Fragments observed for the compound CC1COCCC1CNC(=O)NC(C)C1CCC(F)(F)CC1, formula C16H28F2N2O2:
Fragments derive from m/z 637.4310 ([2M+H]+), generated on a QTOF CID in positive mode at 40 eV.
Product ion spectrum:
83.086 = 0.02 | 113.097 = 0.42 | 130.124 = 1.00 | 144.117 = 0.03 | 156.102 = 0.20 | 164.125 = 0.58 | 319.219 = 0.95
Ion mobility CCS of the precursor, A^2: 257.6
